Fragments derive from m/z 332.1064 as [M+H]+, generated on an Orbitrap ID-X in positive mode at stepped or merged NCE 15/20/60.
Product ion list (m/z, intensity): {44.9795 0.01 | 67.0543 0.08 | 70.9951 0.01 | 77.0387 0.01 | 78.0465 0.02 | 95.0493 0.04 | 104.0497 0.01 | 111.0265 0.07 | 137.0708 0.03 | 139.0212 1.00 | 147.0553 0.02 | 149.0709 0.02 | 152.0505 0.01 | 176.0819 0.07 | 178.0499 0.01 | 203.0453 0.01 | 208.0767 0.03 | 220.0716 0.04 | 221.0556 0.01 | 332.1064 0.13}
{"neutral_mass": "331.0991", "precursor_ion": "C16H18N3O3S+", "fragments": "220.0716 C10H10N3O3+, 176.0819 C9H10N3O+, 139.0212 C7H7OS+, 111.0265 C6H7S+, 67.0543 C5H7+", "formula": "C16H17N3O3S", "groups": "amide, pyrrolidine, thiophene", "smiles": "Cc1cc(C)c(C(=O)N2CC3CC2C3c2ocnc2C(N)=O)s1"}
